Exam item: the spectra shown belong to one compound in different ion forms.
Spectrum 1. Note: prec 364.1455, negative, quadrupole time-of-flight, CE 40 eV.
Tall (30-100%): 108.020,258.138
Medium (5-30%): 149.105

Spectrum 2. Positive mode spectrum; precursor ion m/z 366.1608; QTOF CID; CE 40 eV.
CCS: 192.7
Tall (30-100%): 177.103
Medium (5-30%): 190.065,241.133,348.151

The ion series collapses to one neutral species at 365.1528 from 364.1455 as [M-H]-; 365.1535 from 366.1608 as [M+H]+.
Which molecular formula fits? C16H23N5O3S. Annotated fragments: from the [M-H]- precursor, 258.138 C13H16N5O-, 108.020 C4H2N3O-. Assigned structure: n1c(NC(=O)c2cc(C3CCCCC3)n[nH]2)ccn1CCS(C)(=O)=O. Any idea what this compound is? 3-cyclohexyl-N-[1-(2-methanesulfonylethyl)-1H-pyrazol-3-yl]-1H-pyrazole-5-carboxamide.
